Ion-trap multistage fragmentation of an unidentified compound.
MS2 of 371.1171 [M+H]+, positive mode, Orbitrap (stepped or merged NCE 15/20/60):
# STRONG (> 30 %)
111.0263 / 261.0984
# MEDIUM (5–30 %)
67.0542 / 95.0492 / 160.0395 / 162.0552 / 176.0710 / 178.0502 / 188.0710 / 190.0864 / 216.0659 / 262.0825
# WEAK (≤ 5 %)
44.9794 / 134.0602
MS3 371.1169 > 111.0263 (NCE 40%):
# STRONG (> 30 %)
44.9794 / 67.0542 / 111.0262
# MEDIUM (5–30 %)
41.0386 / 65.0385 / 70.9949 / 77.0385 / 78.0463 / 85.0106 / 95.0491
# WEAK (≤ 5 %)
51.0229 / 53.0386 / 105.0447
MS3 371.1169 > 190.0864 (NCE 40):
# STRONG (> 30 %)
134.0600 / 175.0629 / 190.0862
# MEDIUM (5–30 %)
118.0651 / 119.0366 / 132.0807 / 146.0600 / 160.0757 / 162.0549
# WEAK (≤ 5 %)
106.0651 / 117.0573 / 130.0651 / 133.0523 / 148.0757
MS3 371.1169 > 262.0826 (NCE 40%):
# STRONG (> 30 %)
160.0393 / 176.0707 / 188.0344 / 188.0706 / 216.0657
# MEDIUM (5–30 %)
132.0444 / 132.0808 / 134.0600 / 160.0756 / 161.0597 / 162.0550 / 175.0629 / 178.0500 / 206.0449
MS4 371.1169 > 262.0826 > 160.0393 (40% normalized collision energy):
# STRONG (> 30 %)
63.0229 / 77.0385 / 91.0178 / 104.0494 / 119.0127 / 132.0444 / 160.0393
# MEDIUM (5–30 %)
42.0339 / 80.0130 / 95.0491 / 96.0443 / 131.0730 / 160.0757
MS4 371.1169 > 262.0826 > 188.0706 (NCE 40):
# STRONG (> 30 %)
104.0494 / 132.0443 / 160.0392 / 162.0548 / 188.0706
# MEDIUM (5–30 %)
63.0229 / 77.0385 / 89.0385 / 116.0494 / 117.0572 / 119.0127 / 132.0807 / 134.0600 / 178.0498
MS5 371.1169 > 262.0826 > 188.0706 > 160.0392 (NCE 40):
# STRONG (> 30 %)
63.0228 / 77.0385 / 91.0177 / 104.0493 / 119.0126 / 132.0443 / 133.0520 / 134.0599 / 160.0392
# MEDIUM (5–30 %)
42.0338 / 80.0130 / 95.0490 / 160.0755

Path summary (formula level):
C18H19N4O3S+ -(C12H12N4O3)-> C6H7S+
{"formula": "C18H18N4O3S", "smiles": "Cc1c(C(=O)NC(C)c2ccsc2)nnn1-c1ccc2c(c1)OCCO2"}
